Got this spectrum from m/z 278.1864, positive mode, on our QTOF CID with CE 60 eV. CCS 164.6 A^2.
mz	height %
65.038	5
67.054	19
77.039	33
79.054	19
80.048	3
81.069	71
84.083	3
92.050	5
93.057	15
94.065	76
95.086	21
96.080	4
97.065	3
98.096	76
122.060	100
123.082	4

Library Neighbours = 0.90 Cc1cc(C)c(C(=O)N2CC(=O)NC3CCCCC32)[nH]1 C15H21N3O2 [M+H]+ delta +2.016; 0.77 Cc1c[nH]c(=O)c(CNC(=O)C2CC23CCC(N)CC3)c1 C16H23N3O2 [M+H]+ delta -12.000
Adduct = [M+H]+
Neutral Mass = 277.1790
Formula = C15H23N3O2
Fragments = 122.060 C7H8NO+; 98.096 C6H12N+; 94.065 C6H8N+
Smiles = Cc1cc(C)c(C(=O)NC2(CC(N)=O)CCCCC2)[nH]1
Name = N-[1-(carbamoylmethyl)cyclohexyl]-3,5-dimethyl-1H-pyrrole-2-carboxamide
